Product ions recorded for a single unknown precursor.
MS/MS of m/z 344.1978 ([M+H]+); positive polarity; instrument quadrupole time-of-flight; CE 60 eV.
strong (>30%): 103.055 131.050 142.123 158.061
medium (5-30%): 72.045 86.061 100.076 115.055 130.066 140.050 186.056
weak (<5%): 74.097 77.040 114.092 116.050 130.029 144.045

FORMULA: C19H25N3O3
SMILES: CCN(CC)C(=O)CCCNC(=O)Cc1cc2ccccc2c(=O)[nH]1
